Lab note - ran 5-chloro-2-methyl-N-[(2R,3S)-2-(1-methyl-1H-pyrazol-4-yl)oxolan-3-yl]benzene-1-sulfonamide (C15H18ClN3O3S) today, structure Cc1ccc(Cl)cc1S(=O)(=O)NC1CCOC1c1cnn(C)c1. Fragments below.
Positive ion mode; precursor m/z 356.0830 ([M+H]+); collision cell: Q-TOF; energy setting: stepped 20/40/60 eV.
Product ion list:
83.061=10 = C4H7N2+
84.045=40 = C4H6NO+
89.039=12 = C7H5+
95.061=14 = C5H7N2+
111.056=13 = C5H7N2O+
125.016=76 = C7H6Cl+
136.087=28 = C7H10N3+
167.106=68
172.983=16 = C7H6ClOS+
274.031=62 = C11H13ClNO3S+
326.073=12 = C14H17ClN3O2S+
356.085=100 = C15H19ClN3O3S+
